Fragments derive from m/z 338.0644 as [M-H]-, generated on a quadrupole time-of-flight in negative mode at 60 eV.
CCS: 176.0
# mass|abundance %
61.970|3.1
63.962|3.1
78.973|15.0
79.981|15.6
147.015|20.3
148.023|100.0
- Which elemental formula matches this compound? C14H17N3O3S2
- Which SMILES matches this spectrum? Cc1ccc2snc(C(=O)N3CCC(CS(N)(=O)=O)C3)c2c1
